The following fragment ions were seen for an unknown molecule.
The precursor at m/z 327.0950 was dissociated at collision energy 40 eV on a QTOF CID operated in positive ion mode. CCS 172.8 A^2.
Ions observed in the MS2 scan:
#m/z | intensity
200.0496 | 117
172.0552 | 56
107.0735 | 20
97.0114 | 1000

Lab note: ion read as [M+H]+, so M = 327.0950 - 1.0073 = 326.0877 Da.
Mass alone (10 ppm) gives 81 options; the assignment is C13H18N4O2S2, error +1.9 ppm, RDBE 7.
Fragment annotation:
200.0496 C7H10N3O2S+, loss of C6H9NS
172.0552 C6H10N3OS+, loss of C7H9NOS
97.0114 C5H5S+, loss of C8H14N4O2S
Bond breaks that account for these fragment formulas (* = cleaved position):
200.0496 *C(=O)CSc1nncn1CCOC
172.0552 *CSc1nncn1CCOC
97.0114 *Cc1cccs1
Correct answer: COCCn1cnnc1SCC(=O)N(C)Cc1cccs1 with formula C13H18N4O2S2
